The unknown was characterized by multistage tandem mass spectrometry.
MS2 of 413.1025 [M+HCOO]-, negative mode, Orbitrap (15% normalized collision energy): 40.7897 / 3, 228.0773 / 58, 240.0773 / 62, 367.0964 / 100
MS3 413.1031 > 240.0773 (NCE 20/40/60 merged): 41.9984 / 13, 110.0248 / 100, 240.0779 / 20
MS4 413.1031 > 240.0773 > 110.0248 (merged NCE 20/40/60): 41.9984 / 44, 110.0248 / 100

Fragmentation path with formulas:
C20H18ClN4O4- -(C7H8ClNO2)-> C13H10N3O2- -(C8H6N2)-> C5H4NO2-
{"formula": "C19H17ClN4O2", "smiles": "O=C(NCc1nc2ccccc2[nH]1)C1CC(=O)N(c2ccc(Cl)cc2)C1"}
